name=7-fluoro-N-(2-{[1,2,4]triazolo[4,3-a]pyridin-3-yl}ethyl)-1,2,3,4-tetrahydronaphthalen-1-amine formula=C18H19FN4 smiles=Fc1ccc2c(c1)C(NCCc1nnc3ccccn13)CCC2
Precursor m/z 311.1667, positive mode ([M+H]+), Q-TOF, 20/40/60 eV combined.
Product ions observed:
peak_mz,rel_int,label
93.045,0.13,
94.053,0.17,
107.061,0.04,
109.045,0.41,C7H6F+
133.065,0.04,C7H7N3+
134.072,0.45,C7H8N3+
146.072,0.30,C8H8N3+
147.061,0.03,C10H8F+
149.077,0.52,C10H10F+
163.098,1.00,C8H11N4+
311.167,0.03,C18H20FN4+
